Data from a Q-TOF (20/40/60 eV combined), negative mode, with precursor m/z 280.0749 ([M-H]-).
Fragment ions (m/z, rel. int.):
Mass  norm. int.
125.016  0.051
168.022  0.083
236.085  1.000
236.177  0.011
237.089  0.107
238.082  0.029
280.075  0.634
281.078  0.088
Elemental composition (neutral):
C14H16ClNO3
Substructures:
carboxylic acid; amide; benzene ring; pyrrolidine; aryl chloride
Please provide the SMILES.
Cc1cc(Cl)cc(C(=O)N2CCC(C)(C(=O)O)C2)c1
